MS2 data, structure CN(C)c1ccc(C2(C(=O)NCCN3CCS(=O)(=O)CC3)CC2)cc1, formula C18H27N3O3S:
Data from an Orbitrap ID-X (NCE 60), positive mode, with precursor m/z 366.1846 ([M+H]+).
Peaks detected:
dominant (over 30%): 160.1122 [C11H14N+] 145.0886 [C10H11N+]
intermediate (5 to 30%): 144.0808 [C10H10N+] 132.0807 [C9H10N+] 118.0650 [C8H8N+] 131.0729 [C9H9N+] 158.0965 [C11H12N+] 130.0651 [C9H8N+]
